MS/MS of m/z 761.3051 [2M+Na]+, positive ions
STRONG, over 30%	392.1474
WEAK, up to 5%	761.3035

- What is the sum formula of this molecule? C21H23NO5
- Annotated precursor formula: C42H46N2NaO10+
- Detected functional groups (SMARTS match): ester; amide; methoxy; benzene ring
- Name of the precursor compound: 2-(2,3-dihydro-1H-indol-1-yl)-2-oxoethyl 3-methoxy-4-(propan-2-yloxy)benzoate
- Identify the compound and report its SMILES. COc1cc(C(=O)OCC(=O)N2CCc3ccccc32)ccc1OC(C)C
- MS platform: Bruker timsTOF Pro 2
- Collision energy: 20/40/60 eV combined
- CCS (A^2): 274.4
